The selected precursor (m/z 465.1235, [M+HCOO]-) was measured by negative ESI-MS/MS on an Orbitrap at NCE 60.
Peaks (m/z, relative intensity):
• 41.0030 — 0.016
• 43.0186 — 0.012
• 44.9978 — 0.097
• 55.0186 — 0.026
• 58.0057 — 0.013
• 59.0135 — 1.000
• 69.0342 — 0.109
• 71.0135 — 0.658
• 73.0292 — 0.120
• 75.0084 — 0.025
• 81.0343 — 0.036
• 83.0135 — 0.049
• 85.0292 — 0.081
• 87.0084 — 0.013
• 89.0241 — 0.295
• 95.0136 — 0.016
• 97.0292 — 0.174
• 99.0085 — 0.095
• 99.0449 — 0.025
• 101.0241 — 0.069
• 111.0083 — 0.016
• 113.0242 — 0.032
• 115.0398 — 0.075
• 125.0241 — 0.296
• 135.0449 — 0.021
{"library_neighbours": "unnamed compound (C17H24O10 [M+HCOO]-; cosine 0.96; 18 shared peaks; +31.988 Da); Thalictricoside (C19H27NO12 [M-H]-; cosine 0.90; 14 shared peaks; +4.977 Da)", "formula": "C17H24O12", "smiles": "Cc1occc(=O)c1OC1OC(COC2OCC(O)(CO)C2O)C(O)C(O)C1O"}
